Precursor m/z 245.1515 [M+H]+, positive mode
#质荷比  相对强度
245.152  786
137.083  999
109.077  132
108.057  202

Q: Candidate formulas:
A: C12H16N6 (+2.4 ppm), C11H20F4O (-3.3 ppm), C11H20N2O4 (+7.8 ppm); 8 CHNOPSFCl formulas within 10 ppm
Q: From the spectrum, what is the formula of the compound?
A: C12H16N6
Q: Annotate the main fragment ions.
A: 137.083 C6H9N4+; 109.077 C6H9N2+; 108.057 C5H6N3+
Q: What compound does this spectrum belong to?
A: 4-methyl-6-{1-methyl-1H,4H,5H,6H,7H-imidazo[4,5-c]pyridin-5-yl}pyrimidin-2-amine
Q: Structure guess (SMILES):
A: Cc1cc(N2CCc3c(ncn3C)C2)nc(N)n1
Q: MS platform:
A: Bruker timsTOF Pro 2
Q: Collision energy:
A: stepped 20/40/60 eV
Q: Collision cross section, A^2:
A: 159.9
